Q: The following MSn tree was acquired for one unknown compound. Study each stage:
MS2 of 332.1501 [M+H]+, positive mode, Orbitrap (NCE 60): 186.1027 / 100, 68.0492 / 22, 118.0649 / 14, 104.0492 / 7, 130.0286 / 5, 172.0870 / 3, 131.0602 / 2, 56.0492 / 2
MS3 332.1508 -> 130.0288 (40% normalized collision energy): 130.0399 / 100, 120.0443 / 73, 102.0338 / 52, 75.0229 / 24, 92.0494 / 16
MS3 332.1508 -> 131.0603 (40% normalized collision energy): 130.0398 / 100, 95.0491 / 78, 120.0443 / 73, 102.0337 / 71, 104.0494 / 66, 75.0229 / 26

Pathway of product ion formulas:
C19H18N5O+ -(C11H14N4)-> C8H4NO+
C19H18N5O+ -(C11H11N3O)-> C8H7N2+
formula: C19H17N5O
smiles: Cn1c(CCNC(=O)c2cccc(C#N)c2)nnc1-c1ccccc1
